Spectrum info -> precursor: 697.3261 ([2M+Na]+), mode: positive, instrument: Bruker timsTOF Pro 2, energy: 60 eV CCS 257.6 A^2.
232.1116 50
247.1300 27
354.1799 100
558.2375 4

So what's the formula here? C21H23NO3. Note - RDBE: 11. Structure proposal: CC(CC(=O)N1CCCc2ccccc2C1)(C(=O)O)c1ccccc1.
